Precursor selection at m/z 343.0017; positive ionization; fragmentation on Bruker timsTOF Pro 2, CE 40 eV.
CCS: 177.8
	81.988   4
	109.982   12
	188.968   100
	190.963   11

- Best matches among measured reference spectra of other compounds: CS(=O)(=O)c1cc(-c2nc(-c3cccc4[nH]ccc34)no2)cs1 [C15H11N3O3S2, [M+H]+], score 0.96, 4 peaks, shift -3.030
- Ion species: [M+H]+
- Top-ranked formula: C13H8F2N2O3S2
- Propose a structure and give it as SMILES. CS(=O)(=O)c1cc(-c2nc(-c3cc(F)cc(F)c3)no2)cs1
- Name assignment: 3-(3,5-difluorophenyl)-5-(5-methanesulfonylthiophen-3-yl)-1,2,4-oxadiazole
